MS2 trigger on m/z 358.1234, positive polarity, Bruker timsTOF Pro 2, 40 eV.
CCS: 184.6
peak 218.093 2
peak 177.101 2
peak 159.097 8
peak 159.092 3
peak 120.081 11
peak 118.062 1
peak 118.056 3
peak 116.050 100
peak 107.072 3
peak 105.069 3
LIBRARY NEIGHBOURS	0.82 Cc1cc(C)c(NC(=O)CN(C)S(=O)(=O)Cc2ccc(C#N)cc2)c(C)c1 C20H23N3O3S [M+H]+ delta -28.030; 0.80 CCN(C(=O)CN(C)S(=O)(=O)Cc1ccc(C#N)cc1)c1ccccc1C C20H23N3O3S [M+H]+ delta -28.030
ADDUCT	[M+H]+
FORMULA	C18H19N3O3S
SMILES	Cc1ccccc1NC(=O)CN(C)S(=O)(=O)Cc1ccc(C#N)cc1
NAME	2-[N-methyl(4-cyanophenyl)methanesulfonamido]-N-(2-methylphenyl)acetamide
